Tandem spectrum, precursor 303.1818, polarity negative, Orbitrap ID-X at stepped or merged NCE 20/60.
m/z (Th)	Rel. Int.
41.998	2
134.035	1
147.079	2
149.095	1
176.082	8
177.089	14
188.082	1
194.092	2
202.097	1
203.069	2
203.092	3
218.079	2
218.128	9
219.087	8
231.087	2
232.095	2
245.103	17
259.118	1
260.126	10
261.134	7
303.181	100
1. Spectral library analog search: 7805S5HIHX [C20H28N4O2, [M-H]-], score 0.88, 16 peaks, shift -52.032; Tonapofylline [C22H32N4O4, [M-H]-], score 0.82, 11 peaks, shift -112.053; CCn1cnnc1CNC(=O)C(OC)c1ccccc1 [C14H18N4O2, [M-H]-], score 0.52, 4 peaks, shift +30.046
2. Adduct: [M-H]-
3. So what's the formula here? C16H24N4O2
4. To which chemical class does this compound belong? Purines and purine derivatives
5. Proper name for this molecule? 1,3-dipropyl-8-cyclopentylxanthine [dpcpx]
6. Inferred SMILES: CCCn1c(=O)c2[nH]c(C3CCCC3)nc2n(CCC)c1=O
